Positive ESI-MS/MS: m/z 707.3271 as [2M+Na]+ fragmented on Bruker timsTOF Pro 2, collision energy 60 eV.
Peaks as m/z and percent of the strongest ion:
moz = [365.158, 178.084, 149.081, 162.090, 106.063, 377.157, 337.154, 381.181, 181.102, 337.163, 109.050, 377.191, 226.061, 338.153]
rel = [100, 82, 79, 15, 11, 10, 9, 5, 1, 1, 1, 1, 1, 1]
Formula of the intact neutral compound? C18H22N4O3. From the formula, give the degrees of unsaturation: 10. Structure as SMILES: O=C(O)CCC1CCCCN1C(=O)Cn1cc(-c2ccccc2)nn1.
